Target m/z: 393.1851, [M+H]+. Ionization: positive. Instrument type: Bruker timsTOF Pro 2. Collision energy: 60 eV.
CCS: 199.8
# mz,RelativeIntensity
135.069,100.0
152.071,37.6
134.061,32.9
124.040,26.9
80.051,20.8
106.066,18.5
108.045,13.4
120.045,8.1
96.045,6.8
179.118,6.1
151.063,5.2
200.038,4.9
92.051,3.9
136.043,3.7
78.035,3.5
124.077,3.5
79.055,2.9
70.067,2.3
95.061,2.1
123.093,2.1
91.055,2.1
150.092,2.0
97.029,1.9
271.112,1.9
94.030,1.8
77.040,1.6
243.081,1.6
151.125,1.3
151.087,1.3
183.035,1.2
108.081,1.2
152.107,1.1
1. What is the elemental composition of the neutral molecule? C20H28N2O4S
2. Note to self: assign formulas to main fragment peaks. 152.071 C8H10NO2+; 135.069 C8H9NO+; 134.061 C8H8NO+
3. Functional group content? sulfonamide, benzene ring, pyridine
4. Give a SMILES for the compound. CCN(CC)S(=O)(=O)c1ccc(=O)n(CCCOc2cc(C)ccc2C)c1
